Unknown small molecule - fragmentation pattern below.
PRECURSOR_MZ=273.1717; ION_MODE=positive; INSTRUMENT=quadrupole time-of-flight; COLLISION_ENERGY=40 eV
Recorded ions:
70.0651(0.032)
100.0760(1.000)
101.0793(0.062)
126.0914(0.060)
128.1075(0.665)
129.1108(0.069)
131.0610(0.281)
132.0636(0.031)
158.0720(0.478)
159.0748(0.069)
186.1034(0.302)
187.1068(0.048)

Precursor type [M+H]+; M(neutral) = 273.1717 - 1.0073 = 272.1644 Da.
The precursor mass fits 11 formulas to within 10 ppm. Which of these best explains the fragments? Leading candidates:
C12H21FN4O2 -1.6 ppm, 92%
C15H20N4O +2.6 ppm, 91%
C13H25N2O2P -3.5 ppm, 82%
C8H17FN10 +8.3 ppm, 82%
Coverage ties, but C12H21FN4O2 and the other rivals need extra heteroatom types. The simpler C15H20N4O is right (+2.6 ppm; RDBE 8).
Annotated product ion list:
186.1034 C11H12N3+, loss of morpholine (C4H9NO)
158.0720 C9H8N3+, loss of C6H13NO
131.0610 C8H7N2+, loss of C7H14N2O
128.1075 C7H14NO+, loss of C8H7N3
126.0914 C7H12NO+, loss of C8H9N3
100.0760 C5H10NO+, loss of C10H11N3; methylene-morpholinium
70.0651 C4H8N+, loss of C11H13N3O
Fragment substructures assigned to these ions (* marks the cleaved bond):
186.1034 *CCCNc1ncnc2ccccc12
158.0720 *CNc1ncnc2ccccc12
131.0610 *c1ncnc2ccccc12
128.1075 *CCCN1CCOCC1
Conclusion: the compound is n1cnc(NCCCN2CCOCC2)c2ccccc12, formula C15H20N4O.
